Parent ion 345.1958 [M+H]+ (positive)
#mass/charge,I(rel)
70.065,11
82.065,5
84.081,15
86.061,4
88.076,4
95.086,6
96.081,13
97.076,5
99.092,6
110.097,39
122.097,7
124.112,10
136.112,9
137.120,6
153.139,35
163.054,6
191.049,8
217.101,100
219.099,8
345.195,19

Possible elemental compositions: C15H25F5N2O (-0.5 ppm), C15H28N4O3S (+0.9 ppm), C16H21FN8 (+3.5 ppm), C11H30ClN6O2P (+8.4 ppm); 38 CHNOPSFCl formulas within 10 ppm. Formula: C15H28N4O3S. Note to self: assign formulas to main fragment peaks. 217.101 C9H17N2O2S+, 153.139 C9H17N2+, 110.097 C7H12N+, 96.081 C6H10N+, 84.081 C5H10N+. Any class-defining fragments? 84.081 = tetrahydropyridinium (piperidine type). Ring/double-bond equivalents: 4. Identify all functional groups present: methoxy; tertiary amine; nitrile; sulfonamide; piperidine. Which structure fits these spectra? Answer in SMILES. COCCN(CCC#N)S(=O)(=O)N1CCCC2CN(C)CCC21. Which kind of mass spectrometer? Bruker timsTOF Pro 2. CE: 40 eV. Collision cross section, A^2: 170.2.
